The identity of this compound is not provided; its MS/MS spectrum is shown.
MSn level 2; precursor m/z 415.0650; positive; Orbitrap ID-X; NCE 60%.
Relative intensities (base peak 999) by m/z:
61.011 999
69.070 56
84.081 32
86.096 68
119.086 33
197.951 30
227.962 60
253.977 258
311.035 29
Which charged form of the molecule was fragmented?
[M+H]+
Provide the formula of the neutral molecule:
C18H20Cl2N2O3S
Structure, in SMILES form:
CSCCC(C(=O)N1CCCCC1)N1C(=O)c2cc(Cl)c(Cl)cc2C1=O
